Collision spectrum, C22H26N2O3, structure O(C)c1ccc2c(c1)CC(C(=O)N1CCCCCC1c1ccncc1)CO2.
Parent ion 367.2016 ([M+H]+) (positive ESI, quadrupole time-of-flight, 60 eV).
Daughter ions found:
masses <- c(80.049, 106.066, 135.081, 175.123, 98.097, 176.130, 133.078, 105.070, 93.058, 163.076, 132.081, 103.055, 118.065, 107.061, 160.112, 147.092, 231.149, 84.081, 130.065, 79.054)
heights <- c(100.0, 58.7, 51.9, 41.3, 39.6, 38.6, 37.2, 36.5, 35.2, 30.6, 30.3, 27.2, 24.8, 24.2, 23.6, 22.7, 17.2, 16.8, 15.3, 14.9)
annotation <- c("C5H6N+", "C7H8N+", "C9H11O+", "C11H15N2+", "C6H12N+", NA, "C8H9N2+", "C8H9+", "C6H7N+", "C10H11O2+", "C9H10N+", "C8H7+", "C8H8N+", "C6H7N2+", "C11H14N+", "C9H11N2+", "C14H19N2O+", "C5H10N+", "C9H8N+", "C6H7+")
CCS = 181.8
